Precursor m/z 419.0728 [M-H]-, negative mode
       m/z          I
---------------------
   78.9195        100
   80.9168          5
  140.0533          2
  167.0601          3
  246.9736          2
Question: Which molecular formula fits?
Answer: C18H21BrN4O3
Question: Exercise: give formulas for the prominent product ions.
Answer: 167.0601 C11H7N2-; 78.9195 Br-
Question: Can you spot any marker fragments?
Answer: 78.9195 = bromide
Question: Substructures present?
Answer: ester; methoxy; urea; benzene ring; imidazole; aryl bromide
Question: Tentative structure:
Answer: COC(=O)CCCNC(=O)N1CCc2[nH]cnc2C1c1ccc(Br)cc1
Question: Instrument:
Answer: Bruker timsTOF Pro 2
Question: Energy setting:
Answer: 60 eV
Question: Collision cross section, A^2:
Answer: 191.2
